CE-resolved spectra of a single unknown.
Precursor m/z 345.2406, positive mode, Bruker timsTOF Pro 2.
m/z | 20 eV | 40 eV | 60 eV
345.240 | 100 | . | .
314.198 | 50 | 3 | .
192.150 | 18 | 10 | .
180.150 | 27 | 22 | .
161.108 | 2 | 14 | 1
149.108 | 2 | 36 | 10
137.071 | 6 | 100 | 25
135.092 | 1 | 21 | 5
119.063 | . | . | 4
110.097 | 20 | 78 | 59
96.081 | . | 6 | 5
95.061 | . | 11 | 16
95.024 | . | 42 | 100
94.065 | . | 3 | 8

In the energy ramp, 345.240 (C18H29N6O+) starts as the base peak and 95.024 (C4H3N2O+) ends as it.
What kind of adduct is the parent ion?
[M+H]+
Which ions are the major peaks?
314.198 C17H24N5O+, 192.150 C11H18N3+, 180.150 C10H18N3+, 161.108 C10H13N2+, 149.108 C9H13N2+, 137.071 C7H9N2O+, 135.092 C8H11N2+, 110.097 C7H12N+
Which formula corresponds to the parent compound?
C18H28N6O
Propose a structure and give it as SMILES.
CC(C)n1ccc(C(=O)NCC2CCCN(C)C2c2ccnn2C)n1
